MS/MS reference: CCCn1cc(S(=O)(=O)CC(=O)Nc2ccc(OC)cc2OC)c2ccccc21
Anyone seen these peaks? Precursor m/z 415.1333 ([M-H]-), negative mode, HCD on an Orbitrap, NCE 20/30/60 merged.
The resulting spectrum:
{"ms2": [[79.9571, 0.03], [131.0377, 0.05], [179.0046, 0.21], [194.0276, 1.00], [236.0741, 0.76], [280.0648, 0.02]]}
